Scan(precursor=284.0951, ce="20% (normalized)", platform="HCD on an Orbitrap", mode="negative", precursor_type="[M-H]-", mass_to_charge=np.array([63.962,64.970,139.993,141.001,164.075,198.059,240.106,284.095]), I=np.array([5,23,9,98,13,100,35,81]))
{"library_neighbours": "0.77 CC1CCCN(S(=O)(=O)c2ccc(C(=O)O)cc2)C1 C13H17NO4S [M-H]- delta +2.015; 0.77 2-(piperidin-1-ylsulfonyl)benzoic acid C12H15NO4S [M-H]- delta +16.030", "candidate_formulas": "C10H17F2NO6 (-0.1 ppm), C14H12FN5O (-0.7 ppm), C13H19NO4S (-3.9 ppm), C13H16FNO5 (+3.9 ppm), C11H13F2N5O2 (-4.8 ppm); 15 CHNOPSFCl formulas within 5 ppm", "formula": "C13H19NO4S", "class": "Benzenesulfonamides", "smiles": "CCCN(CCC)S(=O)(=O)c1ccc(C(=O)O)cc1", "name": "probenecid"}
